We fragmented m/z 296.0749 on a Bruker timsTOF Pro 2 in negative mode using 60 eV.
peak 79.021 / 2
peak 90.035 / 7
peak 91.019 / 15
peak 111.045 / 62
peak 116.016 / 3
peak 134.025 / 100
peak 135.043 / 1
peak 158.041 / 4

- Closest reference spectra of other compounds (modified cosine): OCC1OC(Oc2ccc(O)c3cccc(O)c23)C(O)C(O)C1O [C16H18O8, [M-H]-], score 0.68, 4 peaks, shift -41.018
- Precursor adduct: [M-H]-
- What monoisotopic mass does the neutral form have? 297.0813
- Which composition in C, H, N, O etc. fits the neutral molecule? C14H13F2NO4
- Annotated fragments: 134.025 C7H4NO2-; 111.045 C6H7O2-; 91.019 C6H3O-; 90.035 C6H4N-
- What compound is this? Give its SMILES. FC(F)Oc1cccc(NC(=O)c2ccc(COC)o2)c1
